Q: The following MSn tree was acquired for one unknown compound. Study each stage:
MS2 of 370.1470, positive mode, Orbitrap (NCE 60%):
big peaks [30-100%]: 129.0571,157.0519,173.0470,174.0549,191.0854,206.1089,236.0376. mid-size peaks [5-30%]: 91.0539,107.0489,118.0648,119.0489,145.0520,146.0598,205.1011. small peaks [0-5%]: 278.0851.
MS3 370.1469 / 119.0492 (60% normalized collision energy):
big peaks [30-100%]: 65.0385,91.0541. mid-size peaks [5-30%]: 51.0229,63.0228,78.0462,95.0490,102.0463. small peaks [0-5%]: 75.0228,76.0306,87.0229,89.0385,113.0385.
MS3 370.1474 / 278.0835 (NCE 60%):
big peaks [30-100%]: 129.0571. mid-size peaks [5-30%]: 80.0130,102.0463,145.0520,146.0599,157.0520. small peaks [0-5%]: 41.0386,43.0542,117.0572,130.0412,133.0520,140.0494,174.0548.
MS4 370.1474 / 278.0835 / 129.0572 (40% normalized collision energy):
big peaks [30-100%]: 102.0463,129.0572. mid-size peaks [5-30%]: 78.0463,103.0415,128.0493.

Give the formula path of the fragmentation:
C21H24NO3S+, minus C7H8 gives C14H16NO3S+
Q: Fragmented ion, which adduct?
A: [M+H]+
Q: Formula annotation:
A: C21H23NO3S
Q: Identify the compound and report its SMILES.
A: c1cc(S(C)(=O)=O)ccc1C1=C(c2ccc(C)cc2)C(=O)N(CCC)C1
Q: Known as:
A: Imrecoxib
